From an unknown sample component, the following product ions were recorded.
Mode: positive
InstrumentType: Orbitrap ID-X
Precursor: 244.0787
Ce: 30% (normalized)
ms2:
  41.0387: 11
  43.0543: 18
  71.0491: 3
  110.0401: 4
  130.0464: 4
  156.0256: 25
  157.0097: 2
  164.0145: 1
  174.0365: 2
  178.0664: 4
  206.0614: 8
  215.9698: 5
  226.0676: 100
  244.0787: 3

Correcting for [M+H]+, the parent compound comes out at 244.0787 - 1.0073 = 243.0714 Da.
Candidates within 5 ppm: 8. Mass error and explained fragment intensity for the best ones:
C6H17N3O3S2 +1.2 ppm, 88%
C14H13NOS -1.5 ppm, 17%
C11H11F2NO3 +3.0 ppm, 92%
C9H13F4NS +3.9 ppm, 23%
C7H10FN7S +4.9 ppm, 24%
With C11H11F2NO3, the peak at m/z 130.0464 becomes C6H6F2N+; with C6H17N3O3S2 it stays unassigned.
The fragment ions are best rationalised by C11H11F2NO3 (delta +3.0 ppm, RDBE 6).
What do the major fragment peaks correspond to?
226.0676 C11H10F2NO2+, loss of water (H2O)
206.0614 C11H9FNO2+, loss of FH3O
178.0664 C10H9FNO+, loss of CH3FO2
156.0256 C7H4F2NO+, loss of C4H8O2
130.0464 C6H6F2N+, loss of C5H6O3
43.0543 C3H7+, loss of C8H5F2NO3
41.0387 C3H5+, loss of C8H7F2NO3
Possible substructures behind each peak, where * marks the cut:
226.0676 *C(=O)c1cc(NC(=O)C(C)C)c(F)cc1F
130.0464 *Nc1cc(*)c(F)cc1F
Confirmed: C(=O)(O)c1cc(NC(=O)C(C)C)c(F)cc1F (C11H11F2NO3).
